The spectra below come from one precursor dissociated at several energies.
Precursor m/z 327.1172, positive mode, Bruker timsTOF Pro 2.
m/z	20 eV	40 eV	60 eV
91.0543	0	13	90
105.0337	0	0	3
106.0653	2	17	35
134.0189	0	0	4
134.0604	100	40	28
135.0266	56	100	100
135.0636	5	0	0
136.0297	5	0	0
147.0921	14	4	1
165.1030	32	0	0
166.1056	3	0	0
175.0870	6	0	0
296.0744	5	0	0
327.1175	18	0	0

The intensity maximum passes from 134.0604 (C8H8NO+) at low energy to 135.0266 (C8H7S+) at high energy.
adduct: [M+H]+
fragments: 165.1030 C9H13N2O+; 147.0921 C9H11N2+; 135.0266 C8H7S+; 134.0604 C8H8NO+; 106.0653 C7H8N+; 91.0543 C7H7+
formula: C18H18N2O2S
smiles: CNC(=O)Cc1ccccc1NC(=O)C1CSc2ccccc21
